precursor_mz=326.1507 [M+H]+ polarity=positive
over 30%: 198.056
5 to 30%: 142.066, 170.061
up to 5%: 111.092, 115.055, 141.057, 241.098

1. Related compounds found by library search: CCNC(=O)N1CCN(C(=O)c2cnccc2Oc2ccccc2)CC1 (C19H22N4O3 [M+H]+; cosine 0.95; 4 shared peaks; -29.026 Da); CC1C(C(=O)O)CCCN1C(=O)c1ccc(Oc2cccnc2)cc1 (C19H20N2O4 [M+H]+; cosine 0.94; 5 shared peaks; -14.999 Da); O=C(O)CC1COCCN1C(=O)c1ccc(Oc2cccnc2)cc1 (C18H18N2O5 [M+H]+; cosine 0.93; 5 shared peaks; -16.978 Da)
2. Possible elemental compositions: C18H19N3O3 (+2.4 ppm), C13H25F2N3S2 (-7.3 ppm), C13H17F2N7O (-8.7 ppm); 39 CHNOPSFCl formulas within 10 ppm
3. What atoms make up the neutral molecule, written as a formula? C18H19N3O3
4. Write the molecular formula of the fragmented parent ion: C18H20N3O3+
5. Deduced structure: CC1CC(=O)NCCN1C(=O)c1ccc(Oc2cccnc2)cc1
6. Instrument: Bruker timsTOF Pro 2
7. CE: 40 eV
8. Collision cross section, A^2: 170.5
